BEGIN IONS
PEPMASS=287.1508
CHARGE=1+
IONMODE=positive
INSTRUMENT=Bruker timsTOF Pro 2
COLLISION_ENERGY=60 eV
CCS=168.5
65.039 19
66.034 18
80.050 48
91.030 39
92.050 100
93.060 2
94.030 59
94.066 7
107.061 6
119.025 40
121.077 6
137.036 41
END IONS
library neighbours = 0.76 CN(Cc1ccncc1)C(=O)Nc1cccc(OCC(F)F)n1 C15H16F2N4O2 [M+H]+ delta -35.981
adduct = [M+H]+
formula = C15H18N4O2
fragments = 137.036 C6H5N2O2+; 119.025 C6H3N2O+; 94.030 C5H4NO+; 92.050 C6H6N+; 80.050 C5H6N+
rdbe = 9
smiles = C(=O)(Nc1cccc(OCC)n1)N(C)Cc1ccncc1
